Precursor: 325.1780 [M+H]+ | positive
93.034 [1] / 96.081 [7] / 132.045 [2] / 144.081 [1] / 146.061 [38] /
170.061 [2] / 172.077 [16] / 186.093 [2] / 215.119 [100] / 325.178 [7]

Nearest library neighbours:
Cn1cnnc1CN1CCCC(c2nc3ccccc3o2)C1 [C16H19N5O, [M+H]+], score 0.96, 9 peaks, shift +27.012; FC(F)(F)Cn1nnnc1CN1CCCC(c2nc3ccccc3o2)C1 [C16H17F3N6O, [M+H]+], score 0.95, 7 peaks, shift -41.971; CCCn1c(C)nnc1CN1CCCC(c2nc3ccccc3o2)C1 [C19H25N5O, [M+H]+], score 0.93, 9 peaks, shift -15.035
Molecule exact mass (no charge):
324.1699
Which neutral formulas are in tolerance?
C16H33ClS2 (-1.5 ppm), C17H20N6O (+2.7 ppm), C13H26ClFN4O2 (-6.5 ppm), C14H24N6OS (-7.7 ppm); 35 CHNOPSFCl formulas within 10 ppm
What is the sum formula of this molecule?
C17H20N6O
RDBE:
11
Q: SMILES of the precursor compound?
c1ccc2oc(C3CCCN(Cc4nnnn4C4CC4)C3)nc2c1
Instrument:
Bruker timsTOF Pro 2
Collision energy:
20/40/60 eV combined
Collision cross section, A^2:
174.5
